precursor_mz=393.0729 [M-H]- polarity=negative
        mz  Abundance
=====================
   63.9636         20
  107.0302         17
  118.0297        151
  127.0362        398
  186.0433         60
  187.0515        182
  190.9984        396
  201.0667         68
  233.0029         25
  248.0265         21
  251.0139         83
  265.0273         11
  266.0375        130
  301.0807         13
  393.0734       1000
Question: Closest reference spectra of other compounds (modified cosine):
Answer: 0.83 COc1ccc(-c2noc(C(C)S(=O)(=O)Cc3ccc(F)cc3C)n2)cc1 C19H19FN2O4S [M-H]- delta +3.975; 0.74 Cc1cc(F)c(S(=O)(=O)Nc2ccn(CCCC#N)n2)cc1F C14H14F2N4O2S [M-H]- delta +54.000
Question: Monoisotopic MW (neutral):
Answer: 394.0799
Question: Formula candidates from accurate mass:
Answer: C18H16F2N2O4S (+0.7 ppm), C16H19ClF3N2O2P (-5.8 ppm), C13H22F3O6PS (-6.4 ppm); 206 CHNOPSFCl formulas within 10 ppm
Question: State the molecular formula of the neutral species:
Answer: C18H16F2N2O4S
Question: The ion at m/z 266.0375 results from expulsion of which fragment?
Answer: C7H5F2
Question: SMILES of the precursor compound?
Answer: COc1ccc(-c2noc(C(C)S(=O)(=O)Cc3ccc(F)c(F)c3)n2)cc1
Question: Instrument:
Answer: Bruker timsTOF Pro 2
Question: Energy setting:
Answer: 20/40/60 eV combined
Question: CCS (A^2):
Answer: 190.4
